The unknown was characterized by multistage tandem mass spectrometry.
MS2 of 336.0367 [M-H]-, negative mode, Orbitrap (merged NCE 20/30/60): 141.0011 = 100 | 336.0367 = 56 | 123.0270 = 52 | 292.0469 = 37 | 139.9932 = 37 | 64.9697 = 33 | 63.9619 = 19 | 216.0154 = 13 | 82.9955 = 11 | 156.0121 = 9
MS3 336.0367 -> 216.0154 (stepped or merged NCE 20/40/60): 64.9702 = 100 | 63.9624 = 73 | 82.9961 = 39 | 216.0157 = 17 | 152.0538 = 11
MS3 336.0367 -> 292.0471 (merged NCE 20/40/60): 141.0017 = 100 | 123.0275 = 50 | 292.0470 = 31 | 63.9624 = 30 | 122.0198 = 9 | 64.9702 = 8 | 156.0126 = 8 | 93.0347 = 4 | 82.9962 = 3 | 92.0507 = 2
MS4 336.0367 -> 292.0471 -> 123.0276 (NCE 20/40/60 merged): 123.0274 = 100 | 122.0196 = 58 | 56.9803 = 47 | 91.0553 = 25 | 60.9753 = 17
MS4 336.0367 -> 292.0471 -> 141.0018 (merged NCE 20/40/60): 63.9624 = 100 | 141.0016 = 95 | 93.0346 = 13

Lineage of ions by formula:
C15H14NO4S2- -(C7H4O2)-> C8H10NO2S2-
C15H14NO4S2- -(CO2)-> C14H14NO2S2- -(C7H7NO2S)-> C7H7S-
C15H14NO4S2- -(CO2)-> C14H14NO2S2- -(C8H9NS)-> C6H5O2S-
formula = C15H15NO4S2
smiles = O=C(O)c1ccc(S(=O)(=O)N2CCCC2c2ccsc2)cc1
